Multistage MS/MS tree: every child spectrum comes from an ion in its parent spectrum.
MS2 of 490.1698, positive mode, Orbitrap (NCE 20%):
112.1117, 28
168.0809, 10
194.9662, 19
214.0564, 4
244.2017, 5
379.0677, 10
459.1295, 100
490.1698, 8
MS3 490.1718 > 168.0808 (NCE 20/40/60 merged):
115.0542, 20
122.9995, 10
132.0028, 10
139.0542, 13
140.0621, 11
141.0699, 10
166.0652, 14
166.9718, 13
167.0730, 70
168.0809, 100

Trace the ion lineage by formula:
C28H29ClN3OS+ -(C16H19ClN2OS)-> C12H10N+
1. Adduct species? [M+H]+
2. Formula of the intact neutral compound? C28H28ClN3OS
3. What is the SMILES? CNC1CCC(N(Cc2cccc(-c3ccncc3)c2)C(=O)c2sc3ccccc3c2Cl)CC1
